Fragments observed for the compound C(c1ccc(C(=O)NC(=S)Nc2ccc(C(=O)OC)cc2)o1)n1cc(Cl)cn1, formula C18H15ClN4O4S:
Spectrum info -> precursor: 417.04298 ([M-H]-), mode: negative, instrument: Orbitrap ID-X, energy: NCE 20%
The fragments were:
41.99792 (88) [CNO-] 57.97492 (15) 175.04965 (16) 224.02155 (100)
358.05887 (12)
